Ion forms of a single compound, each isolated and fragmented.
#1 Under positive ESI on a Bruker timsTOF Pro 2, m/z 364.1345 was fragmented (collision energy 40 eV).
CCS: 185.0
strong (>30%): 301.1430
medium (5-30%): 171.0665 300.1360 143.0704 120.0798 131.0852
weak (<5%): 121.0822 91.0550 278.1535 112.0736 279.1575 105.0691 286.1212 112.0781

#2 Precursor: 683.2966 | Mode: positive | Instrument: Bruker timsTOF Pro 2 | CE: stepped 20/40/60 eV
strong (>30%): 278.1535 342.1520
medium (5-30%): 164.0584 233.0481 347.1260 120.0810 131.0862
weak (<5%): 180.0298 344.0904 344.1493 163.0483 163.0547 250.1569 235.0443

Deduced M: 341.1453 from 364.1345 as [M+Na]+; 341.1447 from 683.2966 as [2M+H]+.
- Identify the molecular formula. C20H23NO2S
- Label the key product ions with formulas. from the [2M+H]+ precursor, 342.1520 C20H24NO2S+; 278.1535 C19H20NO+; 131.0862 C10H11+; 120.0810 C8H10N+
- Assigned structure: N(C(=O)C1CCCc2ccccc21)c1cccc(CS(C)=O)c1C
